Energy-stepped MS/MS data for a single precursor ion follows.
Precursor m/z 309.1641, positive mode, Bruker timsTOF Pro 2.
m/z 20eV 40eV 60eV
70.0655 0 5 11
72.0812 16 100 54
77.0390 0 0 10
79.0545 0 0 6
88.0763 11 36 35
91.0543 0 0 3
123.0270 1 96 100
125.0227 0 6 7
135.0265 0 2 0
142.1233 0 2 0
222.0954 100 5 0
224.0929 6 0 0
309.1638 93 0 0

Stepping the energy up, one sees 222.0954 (C12H16NOS+) lose its lead to 123.0270 (C7H7S+).
{"adduct": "[M+H]+", "formula": "C16H24N2O2S", "smiles": "CC(C)(CNC(=O)CSc1ccccc1)N1CCOCC1"}
